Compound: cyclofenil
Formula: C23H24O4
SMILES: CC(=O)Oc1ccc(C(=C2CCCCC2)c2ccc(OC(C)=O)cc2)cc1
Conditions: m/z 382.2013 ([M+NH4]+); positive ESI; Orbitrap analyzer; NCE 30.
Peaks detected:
# peak_mz, Abundance
187.1115, 1.00
229.1221, 0.12
107.0489, 0.05
241.0857, 0.04
199.0753, 0.03
145.0645, 0.02
